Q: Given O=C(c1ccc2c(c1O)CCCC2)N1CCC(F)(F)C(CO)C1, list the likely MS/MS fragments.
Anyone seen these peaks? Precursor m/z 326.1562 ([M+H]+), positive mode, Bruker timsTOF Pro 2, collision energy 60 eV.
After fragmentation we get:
mz_values <- c(91.0544, 107.0495, 117.0702, 119.0859, 128.0623, 129.0697, 132.0575, 175.0760)
intensity_values <- c(49, 26, 13, 18, 8, 12, 20, 100)
label <- c("C7H7+", "C7H7O+", "C9H9+", "C9H11+", "C10H8+", "C10H9+", "C9H8O+", NA)
Ion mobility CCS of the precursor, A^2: 171.9
